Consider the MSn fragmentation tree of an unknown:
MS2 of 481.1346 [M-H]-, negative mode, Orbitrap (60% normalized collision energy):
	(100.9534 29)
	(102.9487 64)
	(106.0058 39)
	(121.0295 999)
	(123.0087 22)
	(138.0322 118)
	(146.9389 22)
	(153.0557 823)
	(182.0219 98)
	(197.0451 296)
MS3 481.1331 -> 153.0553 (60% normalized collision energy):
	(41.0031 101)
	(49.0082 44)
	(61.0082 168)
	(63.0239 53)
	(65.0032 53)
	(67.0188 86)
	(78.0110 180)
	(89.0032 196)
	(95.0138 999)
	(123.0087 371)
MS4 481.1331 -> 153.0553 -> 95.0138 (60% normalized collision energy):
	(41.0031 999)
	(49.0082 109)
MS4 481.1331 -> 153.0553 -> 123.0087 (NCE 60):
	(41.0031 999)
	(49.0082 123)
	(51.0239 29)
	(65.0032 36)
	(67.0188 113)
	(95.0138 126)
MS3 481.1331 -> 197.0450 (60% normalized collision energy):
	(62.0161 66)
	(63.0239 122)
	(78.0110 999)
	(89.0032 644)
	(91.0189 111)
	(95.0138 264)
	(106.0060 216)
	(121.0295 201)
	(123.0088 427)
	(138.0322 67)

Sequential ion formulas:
C22H25O12- -(C14H16O9)-> C8H9O3- -(C3H6O)-> C5H3O2-
C22H25O12- -(C14H16O9)-> C8H9O3- -(C2H6)-> C6H3O3-
C22H25O12- -(C13H16O7)-> C9H9O5-
Anyone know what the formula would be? C22H26O12
In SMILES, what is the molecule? COc1cc(C(=O)OCc2ccc(OC3OC(CO)C(O)C(O)C3O)c(O)c2)cc(OC)c1O
